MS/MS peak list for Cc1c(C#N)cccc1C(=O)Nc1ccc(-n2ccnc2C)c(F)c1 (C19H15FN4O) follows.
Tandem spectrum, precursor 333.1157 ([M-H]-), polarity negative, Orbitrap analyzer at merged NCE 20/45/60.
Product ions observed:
abundant	116.050 [C8H6N-] 333.116 [C19H14FN4O-]
less abundant	41.998 [CNO-] 190.078 [C10H9FN3-] 196.051 [C11H6N3O-] 216.057
low abundance	201.034
